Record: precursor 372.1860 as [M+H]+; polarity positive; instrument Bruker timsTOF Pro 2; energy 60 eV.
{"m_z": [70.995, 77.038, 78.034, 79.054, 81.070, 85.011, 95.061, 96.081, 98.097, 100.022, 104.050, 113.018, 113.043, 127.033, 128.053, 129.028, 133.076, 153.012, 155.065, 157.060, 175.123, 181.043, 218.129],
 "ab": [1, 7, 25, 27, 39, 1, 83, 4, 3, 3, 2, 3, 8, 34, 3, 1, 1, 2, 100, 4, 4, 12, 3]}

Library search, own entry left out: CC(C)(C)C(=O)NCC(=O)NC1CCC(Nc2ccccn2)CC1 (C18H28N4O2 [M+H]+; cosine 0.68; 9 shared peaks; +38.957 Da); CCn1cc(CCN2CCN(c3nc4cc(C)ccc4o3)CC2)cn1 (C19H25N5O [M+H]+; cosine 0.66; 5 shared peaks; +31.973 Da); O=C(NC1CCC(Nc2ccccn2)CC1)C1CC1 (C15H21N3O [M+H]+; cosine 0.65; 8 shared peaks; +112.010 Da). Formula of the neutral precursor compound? C19H25N5OS. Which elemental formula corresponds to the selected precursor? C19H26N5OS+. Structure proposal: O=C(Nc1nc2c(s1)CCCC2)NC1CCC(Nc2ccccn2)CC1.
